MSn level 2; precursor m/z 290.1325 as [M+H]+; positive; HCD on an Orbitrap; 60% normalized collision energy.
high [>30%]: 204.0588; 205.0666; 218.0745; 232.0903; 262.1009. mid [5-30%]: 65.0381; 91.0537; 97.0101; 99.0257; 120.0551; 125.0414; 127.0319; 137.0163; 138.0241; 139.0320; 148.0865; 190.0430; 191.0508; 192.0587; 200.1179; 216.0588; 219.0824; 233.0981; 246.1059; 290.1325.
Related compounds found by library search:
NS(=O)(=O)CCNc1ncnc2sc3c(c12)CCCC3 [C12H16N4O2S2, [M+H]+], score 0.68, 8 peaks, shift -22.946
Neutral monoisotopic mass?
289.1249
Which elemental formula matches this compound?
C15H19N3OS
Losses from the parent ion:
C2H4 (ethylene) to 262.1009
How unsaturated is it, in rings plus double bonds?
8
Structure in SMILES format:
CCNc1cc(-c2nc(C3CCOCC3)cs2)ccn1
